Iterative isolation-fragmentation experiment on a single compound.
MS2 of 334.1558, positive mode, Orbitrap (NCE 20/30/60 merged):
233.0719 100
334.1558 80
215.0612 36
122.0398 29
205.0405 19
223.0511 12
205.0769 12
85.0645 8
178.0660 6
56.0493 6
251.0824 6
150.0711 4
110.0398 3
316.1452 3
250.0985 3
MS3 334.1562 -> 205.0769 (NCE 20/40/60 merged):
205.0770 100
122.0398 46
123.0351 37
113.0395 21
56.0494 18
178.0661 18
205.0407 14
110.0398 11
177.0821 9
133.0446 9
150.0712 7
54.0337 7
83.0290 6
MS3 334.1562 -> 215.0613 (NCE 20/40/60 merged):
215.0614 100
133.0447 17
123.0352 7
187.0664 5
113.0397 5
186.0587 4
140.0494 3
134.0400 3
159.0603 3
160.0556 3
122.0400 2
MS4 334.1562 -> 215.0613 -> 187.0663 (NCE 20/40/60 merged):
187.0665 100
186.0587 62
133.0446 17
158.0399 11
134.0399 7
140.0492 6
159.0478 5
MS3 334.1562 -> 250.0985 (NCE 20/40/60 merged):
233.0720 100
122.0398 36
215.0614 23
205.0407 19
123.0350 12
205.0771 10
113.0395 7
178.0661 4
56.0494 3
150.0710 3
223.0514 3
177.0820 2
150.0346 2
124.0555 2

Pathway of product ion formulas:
C17H21FN3O3+ -(C6H11NO2)-> C11H10FN2O+
C17H21FN3O3+ -(C5H13NO2)-> C12H8FN2O+ -(CO)-> C11H8FN2+
C17H21FN3O3+ -(C5H8O)-> C12H13FN3O2+
adduct: [M+H]+
formula: C17H20FN3O3
smiles: CCOc1cn(-c2ccc(F)cc2)nc1C(=O)NCC1CCCO1
